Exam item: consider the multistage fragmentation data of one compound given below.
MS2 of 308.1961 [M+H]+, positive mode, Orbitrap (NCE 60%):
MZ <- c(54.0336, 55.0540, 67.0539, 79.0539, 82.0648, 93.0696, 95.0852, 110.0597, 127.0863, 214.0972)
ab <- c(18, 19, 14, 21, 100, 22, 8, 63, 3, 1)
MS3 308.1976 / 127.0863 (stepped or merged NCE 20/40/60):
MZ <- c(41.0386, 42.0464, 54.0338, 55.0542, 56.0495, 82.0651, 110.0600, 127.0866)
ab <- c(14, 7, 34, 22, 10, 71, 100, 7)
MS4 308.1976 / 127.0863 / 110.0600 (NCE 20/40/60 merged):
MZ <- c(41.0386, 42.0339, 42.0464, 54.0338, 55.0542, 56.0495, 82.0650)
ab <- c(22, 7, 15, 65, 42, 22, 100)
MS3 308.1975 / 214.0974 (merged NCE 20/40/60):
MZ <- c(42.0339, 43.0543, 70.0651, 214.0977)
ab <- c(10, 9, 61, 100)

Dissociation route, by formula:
C16H26N3O3+, minus C10H15NO2 gives C6H11N2O+, minus H3N gives C6H8NO+
C16H26N3O3+, minus C4H14O2 gives C12H12N3O+
Formula	C16H25N3O3
Smiles	CCc1nc(CNC(=O)NC2CCOC23CCCCC3)co1
